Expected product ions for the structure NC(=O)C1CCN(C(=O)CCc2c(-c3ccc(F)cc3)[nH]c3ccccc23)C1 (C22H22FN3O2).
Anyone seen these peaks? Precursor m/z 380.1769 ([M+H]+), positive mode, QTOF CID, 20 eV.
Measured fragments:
mz,intensity,formula
98.0606,4,C5H8NO+
115.0872,100,C5H11N2O+
157.0983,10,C7H13N2O2+
224.0879,95,C15H11FN+
266.0983,11,C17H13FNO+
380.1772,90,C22H23FN3O2+
CCS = 181.2
